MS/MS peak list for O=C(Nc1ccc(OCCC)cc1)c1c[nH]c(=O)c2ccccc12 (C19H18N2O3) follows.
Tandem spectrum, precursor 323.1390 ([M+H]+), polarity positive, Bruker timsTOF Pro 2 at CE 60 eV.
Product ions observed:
- ABUNDANT: 89.039 [C7H5+]	144.045 [C9H6NO+]	172.040 [C10H6NO2+]
- LESS ABUNDANT: 92.051 [C6H6N+]	93.034 [C6H5O+]	110.061 [C6H8NO+]	116.050 [C8H6N+]	117.034 [C8H5O+]	128.049 [C9H6N+]
- LOW ABUNDANCE: 65.038 [C5H5+]	82.065 [C5H8N+]	108.047 [C6H6NO+]	109.053 [C6H7NO+]
